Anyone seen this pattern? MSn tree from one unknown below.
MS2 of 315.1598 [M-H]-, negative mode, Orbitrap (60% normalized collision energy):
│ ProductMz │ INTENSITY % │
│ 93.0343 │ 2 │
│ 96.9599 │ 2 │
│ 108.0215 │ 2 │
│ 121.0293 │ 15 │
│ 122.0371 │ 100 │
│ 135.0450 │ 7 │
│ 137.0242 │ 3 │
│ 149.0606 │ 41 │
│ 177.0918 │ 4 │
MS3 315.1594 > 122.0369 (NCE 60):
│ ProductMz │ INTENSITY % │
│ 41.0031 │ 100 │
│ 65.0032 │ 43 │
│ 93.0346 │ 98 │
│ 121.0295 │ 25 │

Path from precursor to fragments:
C19H23O4- -(C12H17O2)-> C7H6O2-
Formula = C19H24O4
Class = Dibenzylbutane lignans
Smiles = COc1cc(CC(C)C(C)Cc2ccc(O)c(O)c2)ccc1O
